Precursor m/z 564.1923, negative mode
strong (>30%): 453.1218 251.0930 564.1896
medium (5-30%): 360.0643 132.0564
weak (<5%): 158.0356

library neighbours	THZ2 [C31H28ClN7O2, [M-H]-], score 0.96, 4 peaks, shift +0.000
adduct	[M-H]-
neutral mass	565.1993
candidate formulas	C31H28ClN7O2 (+0.5 ppm), C27H36ClN3O6S (-3.1 ppm), C19H30F2N9O7P (+3.9 ppm), C18H35ClF6N5O4P (-4.2 ppm), C25H38Cl2F5NOS (+4.3 ppm); 262 CHNOPSFCl formulas within 5 ppm
formula	C31H28ClN7O2
fragments	453.1218 C25H18ClN6O-
name	THZ1
smiles	c1cc(NC(=O)c2ccc(NC(=O)C=CCN(C)C)cc2)cc(Nc2ncc(Cl)c(-c3c[nH]c4ccccc34)n2)c1
instrument	Orbitrap ID-X, MSn scans merged into one pseudo-MS2
collision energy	NCE 20/30/40/60 merged
